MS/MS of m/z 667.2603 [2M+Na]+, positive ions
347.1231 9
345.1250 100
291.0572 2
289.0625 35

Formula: C16H22N2O3S
Instrument: Bruker timsTOF Pro 2
Collision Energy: 40 eV
Ccs: 257.2
